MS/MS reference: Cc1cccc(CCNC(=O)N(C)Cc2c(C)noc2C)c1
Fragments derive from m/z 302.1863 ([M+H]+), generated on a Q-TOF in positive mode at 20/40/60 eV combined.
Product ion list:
TALL [above 30% of base peak]: [119.086 / 110.061]
MEDIUM [5-30%]: [91.055 / 117.071 / 302.187 / 205.134 / 136.113 / 98.061 / 68.050 / 103.055 / 193.135 / 162.092 / 104.063 / 115.055]
SHORT [below 5%]: [144.081 / 77.039 / 82.065 / 245.165 / 261.160]
